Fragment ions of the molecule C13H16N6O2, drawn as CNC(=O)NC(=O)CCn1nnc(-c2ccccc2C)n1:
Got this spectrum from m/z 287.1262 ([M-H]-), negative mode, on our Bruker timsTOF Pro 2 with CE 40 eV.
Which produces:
131.0618 (100), 159.0676 (49, C8H7N4-), 77.0397 (8, C6H5-), 103.0539 (6), 116.0500 (2)
Ion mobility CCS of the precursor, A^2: 177.4
